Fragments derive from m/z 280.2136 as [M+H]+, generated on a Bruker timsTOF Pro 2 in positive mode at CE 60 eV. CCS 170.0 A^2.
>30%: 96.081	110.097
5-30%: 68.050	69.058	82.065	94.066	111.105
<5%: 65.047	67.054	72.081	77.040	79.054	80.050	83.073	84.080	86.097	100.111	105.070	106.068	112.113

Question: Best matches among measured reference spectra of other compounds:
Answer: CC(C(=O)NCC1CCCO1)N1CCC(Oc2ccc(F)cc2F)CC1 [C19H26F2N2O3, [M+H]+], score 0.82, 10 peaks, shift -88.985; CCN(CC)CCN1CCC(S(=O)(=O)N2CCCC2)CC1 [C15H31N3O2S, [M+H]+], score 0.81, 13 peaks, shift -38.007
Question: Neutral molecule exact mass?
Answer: 279.2059
Question: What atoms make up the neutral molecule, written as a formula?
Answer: C14H25N5O
Question: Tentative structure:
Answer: n1ccn(C2CCN(C(C)C(=O)N(C)C(C)C)CC2)n1
